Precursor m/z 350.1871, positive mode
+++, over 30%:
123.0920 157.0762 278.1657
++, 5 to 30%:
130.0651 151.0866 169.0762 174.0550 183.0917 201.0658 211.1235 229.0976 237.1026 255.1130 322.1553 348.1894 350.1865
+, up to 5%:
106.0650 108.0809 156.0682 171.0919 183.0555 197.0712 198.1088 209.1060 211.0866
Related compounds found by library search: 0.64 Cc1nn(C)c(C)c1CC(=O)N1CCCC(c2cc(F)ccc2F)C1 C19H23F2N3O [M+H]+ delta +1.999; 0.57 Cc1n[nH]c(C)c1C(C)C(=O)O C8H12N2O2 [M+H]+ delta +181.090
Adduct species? [M+H]+
Molecular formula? C21H23N3O2
Putative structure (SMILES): CCOC(=O)c1cnc2ccccc2c1N1CCC(n2cccc2)CC1
Which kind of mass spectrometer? Bruker timsTOF Pro 2
Energy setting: 40 eV
CCS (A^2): 187.6
